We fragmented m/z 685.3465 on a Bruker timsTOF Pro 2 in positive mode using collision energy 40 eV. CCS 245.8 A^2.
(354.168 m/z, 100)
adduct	[2M+Na]+
formula	C19H25NO4
fragments	354.168 C19H25NNaO4+
